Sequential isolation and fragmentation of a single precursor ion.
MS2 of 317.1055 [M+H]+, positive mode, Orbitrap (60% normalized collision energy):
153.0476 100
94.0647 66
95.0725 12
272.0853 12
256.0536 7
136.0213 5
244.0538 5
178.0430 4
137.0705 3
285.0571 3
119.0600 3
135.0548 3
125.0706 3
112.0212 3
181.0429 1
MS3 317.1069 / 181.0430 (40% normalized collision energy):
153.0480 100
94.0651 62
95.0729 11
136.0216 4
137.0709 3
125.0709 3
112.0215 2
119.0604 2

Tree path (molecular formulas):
C15H17N4O2S+, minus C7H8N2O gives C8H9N2OS+
formula	C15H16N4O2S
smiles	Cc1cc(C)nc(SCC(=O)Nc2oc(C)c(C)c2C#N)n1
